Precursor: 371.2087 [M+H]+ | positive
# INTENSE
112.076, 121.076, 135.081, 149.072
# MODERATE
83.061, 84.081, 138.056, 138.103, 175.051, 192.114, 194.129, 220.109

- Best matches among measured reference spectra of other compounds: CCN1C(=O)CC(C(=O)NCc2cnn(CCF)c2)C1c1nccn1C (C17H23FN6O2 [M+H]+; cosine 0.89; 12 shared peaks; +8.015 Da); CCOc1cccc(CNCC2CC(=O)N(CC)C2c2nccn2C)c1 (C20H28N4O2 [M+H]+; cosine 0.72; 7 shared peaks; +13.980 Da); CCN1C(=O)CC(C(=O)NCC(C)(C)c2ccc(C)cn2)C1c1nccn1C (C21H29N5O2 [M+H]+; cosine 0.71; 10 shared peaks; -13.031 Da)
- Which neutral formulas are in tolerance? C20H26N4O3 (+2.5 ppm), C19H31ClF4 (-9.8 ppm), C20H31FO3S (+9.8 ppm); 55 CHNOPSFCl formulas within 10 ppm
- What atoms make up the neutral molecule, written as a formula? C20H26N4O3
- Which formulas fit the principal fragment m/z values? 194.129 C10H16N3O+, 192.114 C10H14N3O+, 149.072 C8H9N2O+, 138.103 C7H12N3+, 135.081 C9H11O+, 121.076 C7H9N2+, 112.076 C6H10NO+, 83.061 C4H7N2+
- Which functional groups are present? amide; lactam; methoxy; benzene ring; imidazole
- Candidate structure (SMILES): CCN1C(=O)CC(C(=O)NCc2cc(C)cc(OC)c2)C1c1nccn1C
- Instrument: Bruker timsTOF Pro 2
- Energy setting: 40 eV
- Collision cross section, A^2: 196.4
